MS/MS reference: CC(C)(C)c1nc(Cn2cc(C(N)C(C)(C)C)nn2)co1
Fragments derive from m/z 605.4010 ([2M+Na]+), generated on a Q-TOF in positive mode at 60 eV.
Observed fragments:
strong (>30%): 314.1951
medium (5-30%): 286.1876
weak (<5%): 136.9979 165.0297 208.0167
CCS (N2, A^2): 266.9
